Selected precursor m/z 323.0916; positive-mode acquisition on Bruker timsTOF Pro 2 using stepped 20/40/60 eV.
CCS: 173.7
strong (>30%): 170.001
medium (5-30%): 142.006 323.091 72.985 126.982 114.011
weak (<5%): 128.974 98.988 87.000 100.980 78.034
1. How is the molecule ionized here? [M+H]+
2. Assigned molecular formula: C14H15ClN4O3
3. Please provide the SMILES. COc1ncc(C(=O)N2CCC(c3nc(C)no3)C2)cc1Cl
